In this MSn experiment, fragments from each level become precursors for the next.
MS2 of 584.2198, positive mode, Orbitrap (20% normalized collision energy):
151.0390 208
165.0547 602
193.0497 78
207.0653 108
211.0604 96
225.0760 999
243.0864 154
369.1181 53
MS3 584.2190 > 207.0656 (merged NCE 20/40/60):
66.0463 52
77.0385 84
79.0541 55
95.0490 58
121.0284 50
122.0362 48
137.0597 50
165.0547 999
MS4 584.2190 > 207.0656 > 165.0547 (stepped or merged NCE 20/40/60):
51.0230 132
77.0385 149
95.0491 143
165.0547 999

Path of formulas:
C23H38NO16+ -(C12H27NO12)-> C11H11O4+ -(C2H2O)-> C9H9O3+
ADDUCT	[M+NH4]+
FORMULA	C23H34O16
NP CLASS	Terpenoids / Monoterpenoids / Secoiridoid monoterpenoids
NAME	Methyl glucooleoside
SMILES	CC=C1C(OC2OC(CO)C(O)C(O)C2O)OC=C(C(=O)OC)C1CC(=O)OC1OC(CO)C(O)C(O)C1O
